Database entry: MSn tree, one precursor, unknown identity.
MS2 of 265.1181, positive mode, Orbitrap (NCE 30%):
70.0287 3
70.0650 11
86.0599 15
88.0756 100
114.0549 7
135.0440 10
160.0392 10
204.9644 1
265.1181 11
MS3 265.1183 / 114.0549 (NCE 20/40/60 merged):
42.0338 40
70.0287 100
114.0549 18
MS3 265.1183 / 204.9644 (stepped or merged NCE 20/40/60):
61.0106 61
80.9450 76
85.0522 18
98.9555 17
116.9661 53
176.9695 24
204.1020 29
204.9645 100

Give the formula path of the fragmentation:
C13H17N2O4+, minus C8H9NO2 gives C5H8NO2+
What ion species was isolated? [M+H]+
Formula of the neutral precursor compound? C13H16N2O4
2D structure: O=C(O)c1cccc(CNC(=O)N2CCOCC2)c1
